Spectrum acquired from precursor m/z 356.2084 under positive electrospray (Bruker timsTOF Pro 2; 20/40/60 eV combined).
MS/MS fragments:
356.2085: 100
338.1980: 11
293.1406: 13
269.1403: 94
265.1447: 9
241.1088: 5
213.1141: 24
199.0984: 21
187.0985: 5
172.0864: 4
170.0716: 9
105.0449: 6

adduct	[M+H]+
neutral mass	355.2008
candidate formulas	C11H27ClFN9O (0.0 ppm), C19H25N5O2 (+0.8 ppm), C13H30ClN5O4 (+7.0 ppm); 32 CHNOPSFCl formulas within 10 ppm
formula	C19H25N5O2
smiles	Cc1cc(N2CCCC(O)(CC(=O)N(C)C)C2)nc(-c2ccccn2)n1
